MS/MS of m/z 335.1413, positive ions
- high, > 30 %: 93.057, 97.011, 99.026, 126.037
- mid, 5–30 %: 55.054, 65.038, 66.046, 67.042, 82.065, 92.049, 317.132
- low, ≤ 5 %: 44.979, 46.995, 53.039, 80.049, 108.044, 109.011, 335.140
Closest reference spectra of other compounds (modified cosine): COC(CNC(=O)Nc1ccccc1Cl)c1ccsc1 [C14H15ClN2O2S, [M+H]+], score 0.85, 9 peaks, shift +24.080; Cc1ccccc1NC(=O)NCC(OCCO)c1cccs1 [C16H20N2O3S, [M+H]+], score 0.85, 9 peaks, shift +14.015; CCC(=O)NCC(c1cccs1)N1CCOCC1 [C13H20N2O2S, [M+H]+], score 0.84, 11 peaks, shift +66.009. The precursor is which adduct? [M+H]+. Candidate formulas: C12H23ClN6OS (-0.7 ppm), C20H18F4 (-1.3 ppm), C16H24ClFO4 (-2.1 ppm), C17H22N2O3S (-3.3 ppm), C15H21F3N2OS (+4.1 ppm); 33 CHNOPSFCl formulas within 5 ppm. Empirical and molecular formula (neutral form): C17H22N2O3S. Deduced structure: CCCCOc1ccc(NC(=O)NCC(O)c2cccs2)cc1. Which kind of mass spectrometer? Orbitrap ID-X, MSn scans merged into one pseudo-MS2. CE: NCE 20/40/45/60 merged.
